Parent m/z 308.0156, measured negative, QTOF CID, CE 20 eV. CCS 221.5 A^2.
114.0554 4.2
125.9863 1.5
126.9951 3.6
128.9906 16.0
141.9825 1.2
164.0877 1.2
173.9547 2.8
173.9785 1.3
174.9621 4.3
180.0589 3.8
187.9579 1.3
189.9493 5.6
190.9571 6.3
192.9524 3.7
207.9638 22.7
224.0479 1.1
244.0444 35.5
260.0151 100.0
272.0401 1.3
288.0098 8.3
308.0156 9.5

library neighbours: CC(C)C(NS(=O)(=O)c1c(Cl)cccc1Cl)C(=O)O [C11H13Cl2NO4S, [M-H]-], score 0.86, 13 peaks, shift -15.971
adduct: [M-H]-
formula: C11H13ClFNO4S
smiles: c1cc(F)c(S(=O)(=O)NC(C(=O)O)C(C)C)c(Cl)c1
